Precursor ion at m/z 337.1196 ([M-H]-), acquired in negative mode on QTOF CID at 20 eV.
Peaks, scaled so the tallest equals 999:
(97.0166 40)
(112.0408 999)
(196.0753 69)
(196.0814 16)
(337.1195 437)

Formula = C19H18N2O4
Fragments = 196.0753 C13H10NO-; 112.0408 C5H6NO2-; 97.0166 C4H3NO2-
Name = N-({4'-hydroxy-[1,1'-biphenyl]-4-yl}methyl)-5-(methoxymethyl)-1,2-oxazole-3-carboxamide
Smiles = COCc1cc(C(=O)NCc2ccc(-c3ccc(O)cc3)cc2)no1
